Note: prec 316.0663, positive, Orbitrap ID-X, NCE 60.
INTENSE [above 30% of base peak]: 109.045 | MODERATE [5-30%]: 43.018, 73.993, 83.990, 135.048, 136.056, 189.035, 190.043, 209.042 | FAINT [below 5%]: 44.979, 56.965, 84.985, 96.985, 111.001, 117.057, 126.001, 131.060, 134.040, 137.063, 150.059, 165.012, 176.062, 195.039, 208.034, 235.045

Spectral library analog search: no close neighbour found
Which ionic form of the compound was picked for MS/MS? [M+H]+
Which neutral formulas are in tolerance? C14H10FN5OS (0.0 ppm), C13H12ClF2N3O2 (+1.3 ppm), C12H12F2N3O3P (+1.9 ppm), C13H9N5O5 (-4.3 ppm), C13H14FNO5S (+4.3 ppm); 30 CHNOPSFCl formulas within 5 ppm
Formula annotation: C14H10FN5OS
Elemental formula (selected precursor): C14H11FN5OS+
Motif-indicating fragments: 109.045 = fluorobenzyl
Q: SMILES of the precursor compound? Cc1oncc1-c1nn2c(Cc3ccccc3F)nnc2s1
Common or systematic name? 3-(2-fluorobenzyl)-6-(5-methyl-4-isoxazolyl)[1,2,4]triazolo[3,4-b][1,3,4]thiadiazole
